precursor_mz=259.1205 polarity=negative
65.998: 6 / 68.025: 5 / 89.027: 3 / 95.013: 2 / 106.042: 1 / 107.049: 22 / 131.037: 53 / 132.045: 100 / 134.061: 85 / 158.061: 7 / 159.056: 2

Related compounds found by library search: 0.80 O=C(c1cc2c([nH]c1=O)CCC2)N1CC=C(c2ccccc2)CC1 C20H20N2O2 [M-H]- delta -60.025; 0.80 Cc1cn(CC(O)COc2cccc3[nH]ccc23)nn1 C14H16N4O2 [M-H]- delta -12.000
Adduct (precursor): [M-H]-
Elemental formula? C13H16N4O2
Which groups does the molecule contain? amide, benzene ring
Molecular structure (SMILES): CCOc1ccc(CNC(=O)c2c[nH]nn2)cc1C
Name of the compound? N-[(4-ethoxy-3-methylphenyl)methyl]-1H-1,2,3-triazole-4-carboxamide
Which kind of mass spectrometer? Bruker timsTOF Pro 2
Which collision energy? 60 eV
CCS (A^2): 183.3
